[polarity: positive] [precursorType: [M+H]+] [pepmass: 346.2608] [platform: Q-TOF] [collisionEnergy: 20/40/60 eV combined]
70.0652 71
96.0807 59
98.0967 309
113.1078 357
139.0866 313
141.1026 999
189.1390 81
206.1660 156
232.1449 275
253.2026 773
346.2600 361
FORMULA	C19H31N5O
RDBE	7
SMILES	CN1CCC(NC(=O)NC2CCN(CCc3ccncc3)CC2)CC1
